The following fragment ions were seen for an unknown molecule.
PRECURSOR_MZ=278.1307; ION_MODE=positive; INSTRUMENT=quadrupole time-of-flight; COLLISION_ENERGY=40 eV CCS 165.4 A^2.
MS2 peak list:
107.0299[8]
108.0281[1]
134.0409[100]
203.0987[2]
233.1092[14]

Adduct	[M+H]+
Formula	C14H16FN3O2
Smiles	CC1OCCN(Cc2ccc(C#N)c(F)c2)C1C(N)=O
